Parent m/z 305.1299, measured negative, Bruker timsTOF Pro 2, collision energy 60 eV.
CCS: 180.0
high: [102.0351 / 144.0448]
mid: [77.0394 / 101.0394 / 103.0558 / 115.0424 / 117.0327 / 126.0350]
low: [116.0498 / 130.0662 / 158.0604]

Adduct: [M-H]-
Formula: C19H18N2O2
Smiles: CCc1ccccc1NC(=O)Cc1cc(-c2ccccc2)on1
